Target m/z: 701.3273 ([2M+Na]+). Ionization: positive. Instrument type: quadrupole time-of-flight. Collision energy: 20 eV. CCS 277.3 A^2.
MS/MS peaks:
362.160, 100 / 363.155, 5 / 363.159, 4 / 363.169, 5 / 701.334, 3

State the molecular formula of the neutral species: C18H21N5O2
